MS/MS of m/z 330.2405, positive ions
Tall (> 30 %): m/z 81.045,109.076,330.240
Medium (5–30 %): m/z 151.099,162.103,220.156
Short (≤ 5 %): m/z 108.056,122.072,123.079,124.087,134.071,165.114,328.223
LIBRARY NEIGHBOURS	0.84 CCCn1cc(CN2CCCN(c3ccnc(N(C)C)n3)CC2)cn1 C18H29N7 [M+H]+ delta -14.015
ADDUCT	[M+H]+
FORMULA	C17H27N7
SMILES	CCn1cc(CN2CCCN(c3ccnc(N(C)C)n3)CC2)cn1
INSTRUMENT	Bruker timsTOF Pro 2
COLLISION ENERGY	20/40/60 eV combined
CCS	178.6
